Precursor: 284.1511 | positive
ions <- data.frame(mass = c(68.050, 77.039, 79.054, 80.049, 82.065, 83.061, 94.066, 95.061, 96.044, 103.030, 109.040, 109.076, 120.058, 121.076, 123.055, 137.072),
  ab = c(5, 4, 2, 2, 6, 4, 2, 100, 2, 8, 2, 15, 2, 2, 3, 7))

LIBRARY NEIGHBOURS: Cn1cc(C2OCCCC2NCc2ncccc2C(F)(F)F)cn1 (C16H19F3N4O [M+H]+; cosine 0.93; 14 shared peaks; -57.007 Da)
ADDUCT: [M+H]+
FORMULA: C15H17N5O
FRAGMENTS: 109.076 C6H9N2+, 103.030 C6H3N2+, 95.061 C5H7N2+
SMILES: Cn1cc(C2OCCCC2Nc2ccc(C#N)cn2)cn1
INSTRUMENT: Bruker timsTOF Pro 2
COLLISION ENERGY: 60 eV
CCS: 170.3
